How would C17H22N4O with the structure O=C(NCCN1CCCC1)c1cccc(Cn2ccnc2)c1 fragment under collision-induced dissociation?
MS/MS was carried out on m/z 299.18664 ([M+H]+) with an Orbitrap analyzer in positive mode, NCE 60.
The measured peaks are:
#mass	Rel. Int.	label
84.08049	40	C5H10N+
91.05398	13	C7H7+
116.04934	4	C8H6N+
117.03335	4	C8H5O+
118.04116	8	C8H6O+
119.04896	19	C8H7O+
160.07570	100	C10H10NO+
162.09143	7	C10H12NO+
